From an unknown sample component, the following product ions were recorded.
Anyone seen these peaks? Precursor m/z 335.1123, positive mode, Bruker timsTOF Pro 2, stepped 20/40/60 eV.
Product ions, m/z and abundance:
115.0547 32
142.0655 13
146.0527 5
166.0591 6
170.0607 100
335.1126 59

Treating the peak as [M+H]+ leaves a neutral of 335.1123 - 1.0073 = 334.1050 Da.
Mass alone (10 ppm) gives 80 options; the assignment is C16H13F3N4O, error +2.6 ppm, RDBE 11.
Fragment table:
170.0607 C11H8NO+, loss of C5H6F3N3
166.0591 C5H7F3N3+, loss of C11H7NO
146.0527 C5H6F2N3+, loss of C11H8FNO
142.0655 C10H8N+, loss of C6H6F3N3O
Interpreted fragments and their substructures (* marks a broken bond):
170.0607 *C(=O)Cc1cnc2ccccc2c1
166.0591 *Nc1[nH]nc(C(F)(F)F)c1C
142.0655 *Cc1cnc2ccccc2c1
Assigned: N-[4-methyl-3-(trifluoromethyl)-1H-pyrazol-5-yl]-2-(quinolin-3-yl)acetamide / C16H13F3N4O / Cc1c(C(F)(F)F)n[nH]c1NC(=O)Cc1cnc2ccccc2c1
